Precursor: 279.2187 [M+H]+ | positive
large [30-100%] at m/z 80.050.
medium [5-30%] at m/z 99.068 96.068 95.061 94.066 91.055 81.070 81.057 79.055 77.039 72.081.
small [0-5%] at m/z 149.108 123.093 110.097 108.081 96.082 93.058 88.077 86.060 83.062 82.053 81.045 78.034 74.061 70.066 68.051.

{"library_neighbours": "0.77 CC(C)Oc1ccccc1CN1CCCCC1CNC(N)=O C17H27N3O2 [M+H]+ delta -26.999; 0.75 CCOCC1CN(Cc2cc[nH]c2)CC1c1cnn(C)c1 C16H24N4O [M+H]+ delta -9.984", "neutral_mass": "278.2107", "formula": "C15H26N4O", "smiles": "CC(C)n1cc(CN2CCOCC(C3CCC3)C2)nn1", "instrument": "Bruker timsTOF Pro 2", "collision_energy": "60 eV", "ccs": "169.4"}
